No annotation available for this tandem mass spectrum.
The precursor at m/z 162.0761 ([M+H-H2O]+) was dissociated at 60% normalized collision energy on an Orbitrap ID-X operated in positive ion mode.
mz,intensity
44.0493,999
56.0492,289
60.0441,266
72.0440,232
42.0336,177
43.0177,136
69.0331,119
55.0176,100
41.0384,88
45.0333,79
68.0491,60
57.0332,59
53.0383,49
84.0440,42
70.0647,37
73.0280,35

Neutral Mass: 179.0794
Precursor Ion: C6H12NO4+
Fragments: 60.0441 C2H6NO+, 56.0492 C3H6N+, 44.0493 C2H6N+
Formula: C6H13NO5
Rdbe: 1
Class: Organooxygen compounds / Carbohydrates and carbohydrate conjugates
Np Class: Carbohydrates > Aminosugars and aminoglycosides > Aminosugars
Groups: aldehyde, alcohol, primary amine
Name: (2R,3R,4S,5R)-2-amino-3,4,5,6-tetrahydroxyhexanal
Smiles: NC(C=O)C(O)C(O)C(O)CO
Reported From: Escherichia coli
